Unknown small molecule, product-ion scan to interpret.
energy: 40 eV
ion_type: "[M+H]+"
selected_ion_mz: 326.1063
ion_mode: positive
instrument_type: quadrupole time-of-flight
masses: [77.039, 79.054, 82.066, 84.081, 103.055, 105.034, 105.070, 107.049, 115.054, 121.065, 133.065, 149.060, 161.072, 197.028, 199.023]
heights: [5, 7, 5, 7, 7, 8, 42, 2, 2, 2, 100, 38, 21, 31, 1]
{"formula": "C15H19NO5S", "groups": "carboxylic acid; sulfonamide; benzene ring; pyrrolidine", "smiles": "CC1(C(=O)O)CCN(S(=O)(=O)c2ccc3c(c2)CCCO3)C1"}
